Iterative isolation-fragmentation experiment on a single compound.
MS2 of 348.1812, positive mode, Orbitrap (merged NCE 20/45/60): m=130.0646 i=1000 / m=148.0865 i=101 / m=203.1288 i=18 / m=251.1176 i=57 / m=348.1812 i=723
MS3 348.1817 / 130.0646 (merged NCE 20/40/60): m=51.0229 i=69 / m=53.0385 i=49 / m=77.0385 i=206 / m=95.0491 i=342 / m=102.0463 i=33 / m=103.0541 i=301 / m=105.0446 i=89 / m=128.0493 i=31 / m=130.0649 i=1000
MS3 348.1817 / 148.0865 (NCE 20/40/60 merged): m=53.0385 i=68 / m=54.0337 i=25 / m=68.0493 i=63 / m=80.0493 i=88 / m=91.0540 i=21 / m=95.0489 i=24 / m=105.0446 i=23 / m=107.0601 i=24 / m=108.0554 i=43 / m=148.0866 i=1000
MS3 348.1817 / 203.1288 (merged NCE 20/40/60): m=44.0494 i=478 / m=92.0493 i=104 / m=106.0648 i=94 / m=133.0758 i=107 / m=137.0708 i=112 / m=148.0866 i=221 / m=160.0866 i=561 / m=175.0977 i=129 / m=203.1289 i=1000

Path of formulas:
C20H22N5O+, minus C11H14N4O gives C9H8N+
C20H22N5O+, minus C12H12N2O gives C8H10N3+
C20H22N5O+, minus C9H7NO gives C11H15N4+
- Ionized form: [M+H]+
- Elemental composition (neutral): C20H21N5O
- What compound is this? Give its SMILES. Cc1cc2ncc(CCCNC(=O)Cn3ccc4ccccc43)cn2n1
